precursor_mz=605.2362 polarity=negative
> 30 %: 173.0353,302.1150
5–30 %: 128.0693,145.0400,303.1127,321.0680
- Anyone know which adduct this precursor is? [2M-H]-
- What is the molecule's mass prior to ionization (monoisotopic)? 303.1219
- Anyone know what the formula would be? C15H17N3O4
- MS2 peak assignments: 302.1150 C15H16N3O4-, 173.0353 C9H5N2O2-, 145.0400 C8H5N2O-
- What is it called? 1-[2-(2-oxo-2,3-dihydro-1H-1,3-benzodiazol-1-yl)acetyl]piperidine-2-carboxylic acid
- Identify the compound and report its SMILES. O=C(O)C1CCCCN1C(=O)Cn1c(=O)[nH]c2ccccc21
- Instrument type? Bruker timsTOF Pro 2
- Energy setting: 40 eV
- Collision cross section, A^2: 228.7
